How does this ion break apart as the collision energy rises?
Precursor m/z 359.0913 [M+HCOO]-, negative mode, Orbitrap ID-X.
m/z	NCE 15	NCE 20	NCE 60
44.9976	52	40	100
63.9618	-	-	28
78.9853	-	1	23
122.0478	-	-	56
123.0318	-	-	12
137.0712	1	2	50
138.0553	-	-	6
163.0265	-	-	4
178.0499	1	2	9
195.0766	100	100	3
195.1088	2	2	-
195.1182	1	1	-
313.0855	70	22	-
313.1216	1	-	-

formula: C13H18N2O5S
smiles: COc1cn(CC(=O)NC2CCS(=O)(=O)C2)c(C)cc1=O
